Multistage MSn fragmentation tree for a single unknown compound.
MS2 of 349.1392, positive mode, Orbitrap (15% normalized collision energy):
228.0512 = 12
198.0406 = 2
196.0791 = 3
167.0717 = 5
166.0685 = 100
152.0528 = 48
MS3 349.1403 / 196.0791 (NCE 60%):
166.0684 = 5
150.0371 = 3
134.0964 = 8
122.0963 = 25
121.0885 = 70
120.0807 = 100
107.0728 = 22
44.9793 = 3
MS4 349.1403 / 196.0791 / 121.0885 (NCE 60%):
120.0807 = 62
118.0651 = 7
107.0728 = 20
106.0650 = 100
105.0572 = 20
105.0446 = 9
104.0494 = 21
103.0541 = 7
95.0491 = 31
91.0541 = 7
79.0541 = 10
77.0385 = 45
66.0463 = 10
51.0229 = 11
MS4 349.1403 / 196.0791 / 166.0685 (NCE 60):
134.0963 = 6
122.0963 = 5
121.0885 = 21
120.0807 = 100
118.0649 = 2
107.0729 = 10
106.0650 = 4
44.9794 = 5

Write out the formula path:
C18H25N2OS2+, minus C8H11NS gives C10H14NOS+, minus C2H3OS gives C8H11N+
C18H25N2OS2+, minus C8H11NS gives C10H14NOS+, minus CH2O gives C9H12NS+
{"adduct": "[M+H]+", "formula": "C18H24N2OS2", "smiles": "CN(C)c1ccc(SCOCSc2ccc(N(C)C)cc2)cc1"}
